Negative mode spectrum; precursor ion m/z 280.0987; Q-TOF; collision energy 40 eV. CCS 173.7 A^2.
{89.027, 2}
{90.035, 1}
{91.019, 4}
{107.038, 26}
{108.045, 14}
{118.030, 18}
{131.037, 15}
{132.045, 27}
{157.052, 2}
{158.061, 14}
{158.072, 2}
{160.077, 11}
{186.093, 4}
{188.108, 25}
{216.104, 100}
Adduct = [M-H]-
Formula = C14H16FNO4
Groups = carboxylic acid, amide, benzene ring, aryl fluoride
Smiles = O=C(CC1CCCCO1)Nc1ccc(C(=O)O)cc1F
